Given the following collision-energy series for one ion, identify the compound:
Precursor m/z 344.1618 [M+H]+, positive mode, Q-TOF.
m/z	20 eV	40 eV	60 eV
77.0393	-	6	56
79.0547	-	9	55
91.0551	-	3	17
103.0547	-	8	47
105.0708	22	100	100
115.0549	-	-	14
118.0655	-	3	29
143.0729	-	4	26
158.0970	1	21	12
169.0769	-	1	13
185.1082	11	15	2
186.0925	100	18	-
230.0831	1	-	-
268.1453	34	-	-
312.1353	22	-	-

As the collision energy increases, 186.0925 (C12H12NO+) gives way to 105.0708 (C8H9+) as the dominant ion.
Which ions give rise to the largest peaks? 312.1353 C17H18N3O3+, 268.1453 C16H18N3O+, 186.0925 C12H12NO+, 158.0970 C11H12N+, 143.0729 C10H9N+, 118.0655 C8H8N+, 115.0549 C9H7+, 105.0708 C8H9+
Which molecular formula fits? C18H21N3O4
What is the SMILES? COCc1cccc(CN2C(=O)CC(C(=O)O)C2c2cnn(C)c2)c1
